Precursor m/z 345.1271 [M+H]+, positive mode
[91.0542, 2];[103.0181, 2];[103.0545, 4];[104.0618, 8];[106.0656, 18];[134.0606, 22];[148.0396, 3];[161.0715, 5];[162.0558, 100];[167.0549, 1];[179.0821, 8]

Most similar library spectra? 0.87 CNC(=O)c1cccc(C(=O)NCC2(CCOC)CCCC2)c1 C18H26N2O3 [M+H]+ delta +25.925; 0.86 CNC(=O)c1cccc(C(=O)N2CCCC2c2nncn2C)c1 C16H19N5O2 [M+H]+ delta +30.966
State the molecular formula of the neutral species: C18H20N2O3S
Annotated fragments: 162.0558 C9H8NO2+; 134.0606 C8H8NO+; 106.0656 C7H8N+
SMILES: c1(C(=O)NC(CS(C)=O)c2ccccc2)cccc(C(=O)NC)c1
Instrument: Bruker timsTOF Pro 2
Which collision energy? 40 eV
Collision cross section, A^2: 183.1
